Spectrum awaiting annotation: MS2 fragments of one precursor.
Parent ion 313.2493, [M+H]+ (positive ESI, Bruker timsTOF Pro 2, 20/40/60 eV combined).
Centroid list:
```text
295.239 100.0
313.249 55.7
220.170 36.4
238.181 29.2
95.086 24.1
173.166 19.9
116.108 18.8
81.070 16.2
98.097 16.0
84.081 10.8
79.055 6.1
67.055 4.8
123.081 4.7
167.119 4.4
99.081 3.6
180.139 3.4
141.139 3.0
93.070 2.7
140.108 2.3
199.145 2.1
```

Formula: C17H32N2O3
Smiles: COCCN1C(C)CN(C(=O)CC2(O)CCCCC2)CC1C
